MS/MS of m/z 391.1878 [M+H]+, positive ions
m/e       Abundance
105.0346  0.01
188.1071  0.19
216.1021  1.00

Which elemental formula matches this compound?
C21H22N6O2
What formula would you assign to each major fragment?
216.1021 C13H14NO2+; 188.1071 C12H14NO+
2D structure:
O=C(NCc1nnnn1-c1ccccc1)C1CCCCN1C(=O)c1ccccc1
Instrument:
Orbitrap ID-X
Which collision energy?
NCE 15
